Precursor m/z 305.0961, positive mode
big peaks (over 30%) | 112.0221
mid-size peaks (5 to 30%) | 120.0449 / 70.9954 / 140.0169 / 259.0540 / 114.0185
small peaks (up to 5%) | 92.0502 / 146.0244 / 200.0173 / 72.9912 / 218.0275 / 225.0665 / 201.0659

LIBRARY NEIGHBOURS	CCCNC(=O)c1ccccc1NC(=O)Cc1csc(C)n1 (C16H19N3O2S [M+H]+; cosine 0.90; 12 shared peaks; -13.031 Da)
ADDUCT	[M+H]+
NEUTRAL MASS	304.0882
FORMULA	C15H16N2O3S
FRAGMENTS	140.0169 C6H6NOS+; 120.0449 C7H6NO+; 112.0221 C5H6NS+
SMILES	CCOC(=O)c1ccccc1NC(=O)Cc1csc(C)n1
INSTRUMENT	Bruker timsTOF Pro 2
COLLISION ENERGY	40 eV
CCS	174.4
